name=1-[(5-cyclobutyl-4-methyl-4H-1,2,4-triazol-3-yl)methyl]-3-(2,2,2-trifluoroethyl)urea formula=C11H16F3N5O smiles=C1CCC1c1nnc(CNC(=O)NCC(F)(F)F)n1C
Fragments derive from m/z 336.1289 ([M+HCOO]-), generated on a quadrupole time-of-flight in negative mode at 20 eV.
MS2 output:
strong (>30%): 270.1176 [C11H14F2N5O-] 290.1177 290.1229 [C11H15F3N5O-]
medium (5-30%): 191.0939 [C9H11N4O-] 191.0966 290.1310
Ion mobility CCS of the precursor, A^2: 174.2
